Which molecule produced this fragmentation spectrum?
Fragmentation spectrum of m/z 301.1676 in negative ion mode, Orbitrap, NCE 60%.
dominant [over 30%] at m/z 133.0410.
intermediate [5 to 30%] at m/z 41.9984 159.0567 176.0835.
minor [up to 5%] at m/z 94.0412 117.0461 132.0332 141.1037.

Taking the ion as [M-H]-, the neutral mass is 301.1676 + 1.0073 = 302.1749 Da.
A 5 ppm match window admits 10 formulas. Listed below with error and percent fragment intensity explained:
C13H23FN4O3 -1.8 ppm, 11%
C16H22N4O2 +2.0 ppm, 100%
C14H27N2O3P -3.5 ppm, 9%
C15H27ClN2O2 -4.1 ppm, 9%
C11H23ClN8 +4.8 ppm, 11%
No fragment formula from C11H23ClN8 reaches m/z 41.9984, yet C16H22N4O2 explains it as CNO-.
The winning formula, C16H22N4O2, shows a +2.0 ppm deviation and RDBE 8.
Working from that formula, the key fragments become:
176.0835 C9H10N3O-, loss of C7H11NO
159.0567 C9H7N2O-, loss of C7H14N2O
141.1037 C7H13N2O-, loss of C9H8N2O
133.0410 C7H5N2O-, loss of C9H16N2O
132.0332 C7H4N2O-, loss of C9H17N2O
117.0461 C7H5N2-, loss of C9H16N2O2
41.9984 CNO-, loss of C15H21N3O; cyanate
Here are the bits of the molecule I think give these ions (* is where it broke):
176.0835 *NCCn1c(=O)[nH]c2ccccc21
159.0567 *CCn1c(=O)[nH]c2ccccc21
141.1037 *NC(=O)CCC1CCNC1
133.0410 *n1c(=O)[nH]c2ccccc21
Identified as N(CCn1c(=O)[nH]c2ccccc21)C(=O)CCC1CCNC1 (molecular formula C16H22N4O2).
